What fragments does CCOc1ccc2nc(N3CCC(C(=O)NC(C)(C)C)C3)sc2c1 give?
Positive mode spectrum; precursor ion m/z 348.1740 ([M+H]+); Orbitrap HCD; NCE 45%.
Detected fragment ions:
large [>30%]:
275.0848 [C14H15N2O2S+] / 292.1114 [C14H18N3O2S+]
medium [5-30%]:
57.0695 [C4H9+] / 247.0534 [C12H11N2O2S+] / 247.0892 [C13H15N2OS+] / 274.1007 [C14H16N3OS+] / 348.1734 [C18H26N3O2S+]
small [<5%]:
246.0453 [C12H10N2O2S+] / 257.0749 [C14H13N2OS+]
